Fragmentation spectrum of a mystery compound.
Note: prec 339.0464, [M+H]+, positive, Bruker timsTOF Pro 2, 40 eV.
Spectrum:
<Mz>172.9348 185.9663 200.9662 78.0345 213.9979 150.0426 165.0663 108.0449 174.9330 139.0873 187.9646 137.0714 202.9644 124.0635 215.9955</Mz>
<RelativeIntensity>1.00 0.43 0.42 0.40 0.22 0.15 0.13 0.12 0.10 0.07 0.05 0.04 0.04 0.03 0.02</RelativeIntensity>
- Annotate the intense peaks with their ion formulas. 200.9662 C6H6BrN2O+; 185.9663 C5H5BrN3+; 172.9348 C4H2BrN2O+
- Seeing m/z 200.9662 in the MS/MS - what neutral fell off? C7H10N2O
- Determine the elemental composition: C13H15BrN4O2
- Rings/DBs: 8
- Deduced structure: CN(C(=O)c1c(Br)cnn1CC)c1ncccc1OC
